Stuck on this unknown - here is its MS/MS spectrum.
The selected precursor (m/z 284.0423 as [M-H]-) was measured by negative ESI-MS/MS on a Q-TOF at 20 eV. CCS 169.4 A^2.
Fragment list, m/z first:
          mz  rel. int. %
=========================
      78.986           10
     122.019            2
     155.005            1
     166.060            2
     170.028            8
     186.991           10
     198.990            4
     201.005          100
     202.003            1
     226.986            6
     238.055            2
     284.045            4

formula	C12H15NO3S2
smiles	C=CCNC(=O)CSc1ccc(S(C)(=O)=O)cc1
